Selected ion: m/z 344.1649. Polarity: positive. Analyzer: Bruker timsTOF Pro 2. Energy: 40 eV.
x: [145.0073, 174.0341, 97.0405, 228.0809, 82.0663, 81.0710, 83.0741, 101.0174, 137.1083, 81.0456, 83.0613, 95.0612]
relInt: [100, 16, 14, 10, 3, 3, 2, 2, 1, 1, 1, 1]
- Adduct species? [M+H]+
- Give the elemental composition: C15H25N3O4S
- Present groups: sulfonamide, piperidine, pyrazole
- Identify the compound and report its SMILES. C1CCOC(COC2CCN(S(=O)(=O)c3ccnn3C)CC2)C1
